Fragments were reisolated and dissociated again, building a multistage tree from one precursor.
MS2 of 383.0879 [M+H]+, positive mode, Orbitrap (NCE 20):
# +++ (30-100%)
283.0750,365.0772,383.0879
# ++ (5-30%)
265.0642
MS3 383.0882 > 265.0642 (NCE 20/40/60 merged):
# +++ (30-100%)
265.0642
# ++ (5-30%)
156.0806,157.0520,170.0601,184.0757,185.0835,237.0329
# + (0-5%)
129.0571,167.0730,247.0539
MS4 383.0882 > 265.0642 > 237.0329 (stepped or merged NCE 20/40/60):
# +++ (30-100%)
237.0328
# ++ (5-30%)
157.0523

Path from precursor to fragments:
C14H18F3N2O5S+ -(C2H5F3O2)-> C12H13N2O3S+ -(C2H4)-> C10H9N2O3S+
Q: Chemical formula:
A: C14H17F3N2O5S
Q: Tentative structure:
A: c1c(S(N)(=O)=O)ccc(N2CCCC(OCC(F)(F)F)C2)c1C(=O)O
